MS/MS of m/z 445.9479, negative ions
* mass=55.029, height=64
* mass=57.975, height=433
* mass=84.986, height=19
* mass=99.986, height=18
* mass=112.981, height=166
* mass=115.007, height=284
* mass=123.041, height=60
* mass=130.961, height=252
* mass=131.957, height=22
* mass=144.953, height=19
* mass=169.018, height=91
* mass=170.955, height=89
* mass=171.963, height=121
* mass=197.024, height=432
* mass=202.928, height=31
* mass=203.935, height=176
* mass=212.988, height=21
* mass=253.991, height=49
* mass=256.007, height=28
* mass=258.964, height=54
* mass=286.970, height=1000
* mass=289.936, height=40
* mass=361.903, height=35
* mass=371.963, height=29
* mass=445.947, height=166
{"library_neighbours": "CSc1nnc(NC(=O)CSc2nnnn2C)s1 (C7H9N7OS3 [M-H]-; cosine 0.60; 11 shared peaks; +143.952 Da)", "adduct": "[M-H]-", "formula": "C13H11Cl2N7OS3", "name": "N-{5-[(3,4-dichlorobenzyl)sulfanyl]-1,3,4-thiadiazol-2-yl}-2-[(1-methyl-1H-tetrazol-5-yl)sulfanyl]acetamide", "smiles": "Cn1nnnc1SCC(=O)Nc1nnc(SCc2ccc(Cl)c(Cl)c2)s1", "instrument": "Orbitrap ID-X", "collision_energy": "20% (normalized)"}
